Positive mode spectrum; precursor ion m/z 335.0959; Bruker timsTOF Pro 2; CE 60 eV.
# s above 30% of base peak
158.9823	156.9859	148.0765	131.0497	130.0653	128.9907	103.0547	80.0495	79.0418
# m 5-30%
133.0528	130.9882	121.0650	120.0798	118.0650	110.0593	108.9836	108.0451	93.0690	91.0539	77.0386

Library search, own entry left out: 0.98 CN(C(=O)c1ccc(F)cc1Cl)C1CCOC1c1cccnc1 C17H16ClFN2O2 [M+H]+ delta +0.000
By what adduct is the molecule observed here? [M+H]+
Neutral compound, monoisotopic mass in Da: 334.0884
Formulas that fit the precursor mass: C17H16ClFN2O2 (+0.6 ppm), C9H14F4N4O5 (-4.2 ppm), C11H16F5N2O2P (+5.0 ppm), C14H16F2O7 (+6.6 ppm); 87 CHNOPSFCl formulas within 10 ppm
Molecular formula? C17H16ClFN2O2
Annotated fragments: 120.0798 C8H10N+, 108.9836 C6H2Cl+, 80.0495 C5H6N+, 79.0418 C5H5N+, 77.0386 C6H5+
Resolved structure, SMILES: C1CC(N(C)C(=O)c2ccc(Cl)cc2F)C(c2cccnc2)O1
